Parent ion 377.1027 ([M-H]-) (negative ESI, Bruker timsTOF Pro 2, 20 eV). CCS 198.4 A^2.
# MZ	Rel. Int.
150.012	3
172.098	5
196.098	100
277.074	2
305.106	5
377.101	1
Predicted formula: C17H19ClN4O4
Putative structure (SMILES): O=C(O)CCN(CC1CCCO1)C(=O)c1cn(-c2ccccc2Cl)nn1
